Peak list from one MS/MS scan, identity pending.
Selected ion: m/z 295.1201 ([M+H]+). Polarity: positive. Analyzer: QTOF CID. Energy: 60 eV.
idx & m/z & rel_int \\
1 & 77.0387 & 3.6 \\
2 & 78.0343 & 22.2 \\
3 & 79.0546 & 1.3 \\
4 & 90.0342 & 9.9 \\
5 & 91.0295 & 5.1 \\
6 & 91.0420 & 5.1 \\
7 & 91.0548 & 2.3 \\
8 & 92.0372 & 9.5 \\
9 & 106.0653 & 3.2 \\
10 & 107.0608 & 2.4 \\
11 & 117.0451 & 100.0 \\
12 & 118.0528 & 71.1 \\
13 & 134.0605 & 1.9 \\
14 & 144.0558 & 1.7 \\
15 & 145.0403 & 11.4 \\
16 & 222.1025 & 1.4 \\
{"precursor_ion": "C16H15N4O2+", "fragments": "145.0403 C8H5N2O+, 118.0528 C7H6N2+, 117.0451 C7H5N2+, 91.0420 C6H5N+, 90.0342 C6H4N+", "formula": "C16H14N4O2", "rdbe": "12", "groups": "amide; benzene ring; pyridine; imidazole", "name": "N-(4-carbamoyl-3-methylphenyl)imidazo[1,2-a]pyridine-6-carboxamide", "smiles": "c1c(NC(=O)c2ccc3nccn3c2)ccc(C(N)=O)c1C"}
